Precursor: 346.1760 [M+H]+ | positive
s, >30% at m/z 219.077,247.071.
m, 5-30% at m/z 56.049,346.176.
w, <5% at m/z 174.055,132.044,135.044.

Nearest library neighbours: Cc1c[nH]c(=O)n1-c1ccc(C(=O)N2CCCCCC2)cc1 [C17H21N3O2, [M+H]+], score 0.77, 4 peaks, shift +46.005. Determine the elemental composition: C18H23N3O4. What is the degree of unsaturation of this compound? 9. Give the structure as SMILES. CC1CCN(C(=O)CN2CCN(c3ccc4c(c3)OCO4)C2=O)CC1. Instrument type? Orbitrap ID-X. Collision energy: stepped or merged NCE 20/30/60.
